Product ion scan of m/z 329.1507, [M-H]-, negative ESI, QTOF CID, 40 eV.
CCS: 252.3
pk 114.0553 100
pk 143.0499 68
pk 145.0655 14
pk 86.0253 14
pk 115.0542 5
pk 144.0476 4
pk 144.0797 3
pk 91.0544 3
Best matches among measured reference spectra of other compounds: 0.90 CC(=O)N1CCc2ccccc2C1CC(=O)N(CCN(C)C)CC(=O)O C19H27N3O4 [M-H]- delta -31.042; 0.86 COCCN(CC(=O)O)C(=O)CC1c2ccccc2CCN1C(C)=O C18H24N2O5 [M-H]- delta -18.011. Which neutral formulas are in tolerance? C18H22N2O4 (+0.1 ppm), C9H21F3N8S (+5.4 ppm), C13H28F2N2OS2 (-9.5 ppm); 48 CHNOPSFCl formulas within 10 ppm. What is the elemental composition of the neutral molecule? C18H22N2O4. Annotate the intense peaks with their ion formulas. 145.0655 C10H9O-; 143.0499 C10H7O-; 115.0542 C9H7-; 114.0553 C5H8NO2-; 86.0253 C3H4NO2-. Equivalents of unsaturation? 9. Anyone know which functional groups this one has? carboxylic acid, amide, benzene ring. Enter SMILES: C1CC1N(CC(=O)O)C(=O)CC1c2ccccc2CCN1C(C)=O.
